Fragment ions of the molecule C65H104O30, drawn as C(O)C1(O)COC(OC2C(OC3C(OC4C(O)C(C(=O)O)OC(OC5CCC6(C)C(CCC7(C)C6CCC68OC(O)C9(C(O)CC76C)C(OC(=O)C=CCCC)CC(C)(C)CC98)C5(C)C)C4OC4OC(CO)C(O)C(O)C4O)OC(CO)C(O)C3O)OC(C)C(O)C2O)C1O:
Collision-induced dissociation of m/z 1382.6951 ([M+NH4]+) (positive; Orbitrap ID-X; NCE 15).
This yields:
163.060 30 C6H11O5+
309.118 45 C12H21O9+
321.082 24
339.092 100
419.333 21
437.341 27
551.410 35 C36H55O4+
